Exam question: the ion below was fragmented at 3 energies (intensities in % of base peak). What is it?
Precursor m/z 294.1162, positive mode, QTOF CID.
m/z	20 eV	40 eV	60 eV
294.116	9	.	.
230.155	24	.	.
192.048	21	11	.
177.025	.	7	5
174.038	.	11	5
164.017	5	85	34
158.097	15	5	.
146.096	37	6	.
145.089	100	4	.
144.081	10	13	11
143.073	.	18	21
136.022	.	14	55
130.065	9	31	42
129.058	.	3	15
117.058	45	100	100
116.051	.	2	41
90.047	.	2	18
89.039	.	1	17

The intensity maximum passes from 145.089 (C10H11N+) at low energy to 117.058 (C8H7N+) at high energy.
Adduct: [M+H]+
Fragments: 192.048 C10H10NOS+, 174.038 C10H8NS+, 164.017 C8H6NOS+, 146.096 C10H12N+, 145.089 C10H11N+, 144.081 C10H10N+, 143.073 C10H9N+, 136.022 C7H6NS+
Formula: C15H19NO3S
Name: 1'-(oxane-4-sulfonyl)-1',2'-dihydrospiro[cyclopropane-1,3'-indole]
Smiles: O=S(=O)(C1CCOCC1)N1CC2(CC2)c2ccccc21
